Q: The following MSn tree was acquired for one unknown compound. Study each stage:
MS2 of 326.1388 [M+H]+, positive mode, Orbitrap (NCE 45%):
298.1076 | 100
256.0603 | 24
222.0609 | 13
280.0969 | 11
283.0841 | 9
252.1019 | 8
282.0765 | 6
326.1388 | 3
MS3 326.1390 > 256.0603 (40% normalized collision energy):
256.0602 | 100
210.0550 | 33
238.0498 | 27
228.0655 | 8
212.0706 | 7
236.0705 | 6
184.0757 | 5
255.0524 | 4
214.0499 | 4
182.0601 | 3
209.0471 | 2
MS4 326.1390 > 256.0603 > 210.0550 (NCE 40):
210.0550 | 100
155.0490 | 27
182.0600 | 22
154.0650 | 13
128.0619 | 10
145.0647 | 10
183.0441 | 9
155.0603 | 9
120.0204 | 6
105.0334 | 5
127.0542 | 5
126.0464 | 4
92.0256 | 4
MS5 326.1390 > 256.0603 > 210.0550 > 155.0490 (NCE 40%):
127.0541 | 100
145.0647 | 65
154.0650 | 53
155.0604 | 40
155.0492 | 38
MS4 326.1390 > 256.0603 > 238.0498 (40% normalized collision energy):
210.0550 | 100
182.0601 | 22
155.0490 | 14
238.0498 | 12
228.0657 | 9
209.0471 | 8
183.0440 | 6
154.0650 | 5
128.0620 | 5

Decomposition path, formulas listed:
C19H20NO4+ -(C5H10)-> C14H10NO4+ -(CH2O2)-> C13H8NO2+ -(C2HNO)-> C11H7O+
C19H20NO4+ -(C5H10)-> C14H10NO4+ -(H2O)-> C14H8NO3+
Formula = C19H19NO4
Smiles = c1(C)nc2oc3ccc(C(C)C)cc3c(=O)c2cc1C(=O)OCC
